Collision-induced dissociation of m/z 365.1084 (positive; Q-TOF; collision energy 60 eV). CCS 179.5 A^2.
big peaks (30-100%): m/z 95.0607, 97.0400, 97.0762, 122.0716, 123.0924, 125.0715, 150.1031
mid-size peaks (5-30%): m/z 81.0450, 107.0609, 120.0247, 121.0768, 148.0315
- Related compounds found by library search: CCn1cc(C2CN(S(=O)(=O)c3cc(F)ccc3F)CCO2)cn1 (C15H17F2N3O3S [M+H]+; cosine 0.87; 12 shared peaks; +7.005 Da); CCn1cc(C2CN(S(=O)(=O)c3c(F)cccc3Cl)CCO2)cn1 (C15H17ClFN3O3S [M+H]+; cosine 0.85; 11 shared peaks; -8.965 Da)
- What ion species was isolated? [M+H]+
- Deduce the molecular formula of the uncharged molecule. C16H17FN4O3S
- MS2 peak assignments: 150.1031 C8H12N3+; 122.0716 C6H8N3+; 120.0247 C7H3FN+; 107.0609 C6H7N2+; 97.0762 C5H9N2+; 97.0400 C4H5N2O+; 95.0607 C5H7N2+; 81.0450 C4H5N2+
- Total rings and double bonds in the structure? 10
- Annotated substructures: nitrile; sulfonamide; benzene ring; morpholine; pyrazole; aryl fluoride
- Canonical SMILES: CCn1cc(C2CN(S(=O)(=O)c3ccc(F)cc3C#N)CCO2)cn1
